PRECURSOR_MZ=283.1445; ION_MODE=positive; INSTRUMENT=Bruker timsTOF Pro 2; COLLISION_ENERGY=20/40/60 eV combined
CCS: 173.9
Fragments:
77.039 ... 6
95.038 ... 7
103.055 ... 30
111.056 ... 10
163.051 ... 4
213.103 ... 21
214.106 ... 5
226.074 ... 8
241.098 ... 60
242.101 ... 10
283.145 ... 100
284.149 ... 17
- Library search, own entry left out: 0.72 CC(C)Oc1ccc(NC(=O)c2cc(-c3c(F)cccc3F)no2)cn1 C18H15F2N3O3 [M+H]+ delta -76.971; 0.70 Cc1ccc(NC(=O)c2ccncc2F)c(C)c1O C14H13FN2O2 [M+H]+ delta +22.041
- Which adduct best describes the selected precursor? [M+H-NH3]+
- exact_mass_neutral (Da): 299.1634
- Determine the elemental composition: C17H21N3O2
- Give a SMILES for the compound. CCCOc1cncc(NC(=O)C(C)(N)c2ccccc2)c1
